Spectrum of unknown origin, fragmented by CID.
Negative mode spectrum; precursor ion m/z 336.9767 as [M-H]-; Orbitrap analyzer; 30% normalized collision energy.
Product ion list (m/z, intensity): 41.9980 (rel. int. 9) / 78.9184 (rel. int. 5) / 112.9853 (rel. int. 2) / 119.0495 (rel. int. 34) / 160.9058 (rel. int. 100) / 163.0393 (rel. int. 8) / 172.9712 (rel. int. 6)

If [M-H]- is correct, the neutral compound is 336.9767 + 1.0073 = 337.9840 Da.
The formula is C12H11BrN4OS (+0.8 ppm, RDBE 9).
The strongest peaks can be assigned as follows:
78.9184 Br-, loss of C12H10N4OS; bromide
41.9980 CNO-, loss of C11H10BrN3S; cyanate
Solution: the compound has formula C12H11BrN4OS and SMILES O=C(NC1CN(c2cnccn2)C1)c1cc(Br)cs1.
